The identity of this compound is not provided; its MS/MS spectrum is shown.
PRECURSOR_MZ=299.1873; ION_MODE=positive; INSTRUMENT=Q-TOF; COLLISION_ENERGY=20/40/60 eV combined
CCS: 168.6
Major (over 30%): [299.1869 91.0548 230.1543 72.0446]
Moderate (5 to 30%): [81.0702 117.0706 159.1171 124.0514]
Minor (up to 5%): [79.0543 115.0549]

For [M+H]+ the neutral molecule weighs 299.1873 - 1.0073 = 298.1800.
10 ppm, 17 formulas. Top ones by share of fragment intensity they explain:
C14H23FN4O2 -1.6 ppm, 69%
C17H22N4O +2.2 ppm, 97%
C10H19FN10 +7.4 ppm, 82%
m/z 124.0514 cannot arise from C10H19FN10, but from C17H22N4O it is readily C5H6N3O+.
Given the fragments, C17H22N4O is the most plausible formula (+2.2 ppm; RDBE 9).
Assign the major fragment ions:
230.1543 C15H20NO+, loss of C2H3N3
159.1171 C12H15+, loss of C5H8N4O
124.0514 C5H6N3O+, loss of C12H17N
117.0706 C9H9+, loss of C8H14N4O
91.0548 C7H7+, loss of C10H16N4O
81.0702 C6H9+, loss of C11H14N4O
72.0446 C3H6NO+, loss of C14H17N3
Best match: O=C(CCn1cncn1)NCC1(c2ccccc2)CCCC1 [C17H22N4O]
